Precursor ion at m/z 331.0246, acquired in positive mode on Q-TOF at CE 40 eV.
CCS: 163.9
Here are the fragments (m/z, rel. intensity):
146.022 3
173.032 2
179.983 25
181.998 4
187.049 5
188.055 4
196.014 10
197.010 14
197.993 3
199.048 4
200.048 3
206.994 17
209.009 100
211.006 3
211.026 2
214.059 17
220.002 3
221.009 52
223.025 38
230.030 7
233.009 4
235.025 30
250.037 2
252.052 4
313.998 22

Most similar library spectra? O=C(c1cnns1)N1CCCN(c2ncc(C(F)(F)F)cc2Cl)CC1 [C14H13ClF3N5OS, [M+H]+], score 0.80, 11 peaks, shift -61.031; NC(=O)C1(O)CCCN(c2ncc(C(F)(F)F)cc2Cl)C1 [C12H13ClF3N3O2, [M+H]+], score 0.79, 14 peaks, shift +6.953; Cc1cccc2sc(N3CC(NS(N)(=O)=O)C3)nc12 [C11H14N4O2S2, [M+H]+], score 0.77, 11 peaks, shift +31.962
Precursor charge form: [M+H]+
Calc. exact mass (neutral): 330.0165
Which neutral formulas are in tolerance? C9H10ClF3N4O2S (+2.5 ppm), C10H16FO5PS2 (+3.8 ppm), C13H11ClO8 (+9.3 ppm); 113 CHNOPSFCl formulas within 10 ppm
Formula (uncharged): C9H10ClF3N4O2S
Fragmentation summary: 235.025 C9H7ClF3N2+, 223.025 C8H7ClF3N2+, 221.009 C8H5ClF3N2+, 209.009 C7H5ClF3N2+, 179.983 C6H2ClF3N+
Proposed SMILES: NS(=O)(=O)NC1CN(c2ncc(C(F)(F)F)cc2Cl)C1
Name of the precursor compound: N-{1-[3-chloro-5-(trifluoromethyl)pyridin-2-yl]azetidin-3-yl}aminosulfonamide
